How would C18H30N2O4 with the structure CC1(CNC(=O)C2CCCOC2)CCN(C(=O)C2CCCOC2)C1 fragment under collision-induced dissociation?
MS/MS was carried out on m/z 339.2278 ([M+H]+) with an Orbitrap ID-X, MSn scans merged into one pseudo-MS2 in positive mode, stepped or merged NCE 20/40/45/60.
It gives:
41.0386,"3" "C3H5+" | 42.0338,"8" "C2H4N+" | 43.0178,"7" "C2H3O+" | 56.0494,"15" "C3H6N+" | 57.0698,"11" "C4H9+" | 67.0541,"15" "C5H7+" | 69.0698,"4" "C5H9+" | 70.0650,"9" "C4H8N+" | 85.0646,"15" "C5H9O+" | 94.0650,"5" "C6H8N+" | 96.0807,"48" "C6H10N+" | 98.0963,"62" "C6H12N+" | 107.0729,"5" "C7H9N+" | 115.1228,"47" "C6H15N2+" | 120.0807,"3" "C8H10N+" | 122.0963,"12" "C8H12N+" | 180.1383,"82" "C11H18NO+" | 209.1648,"39" "C12H21N2O+" | 227.1754,"100" "C12H23N2O2+" | 339.2266,"18" "C18H31N2O4+"
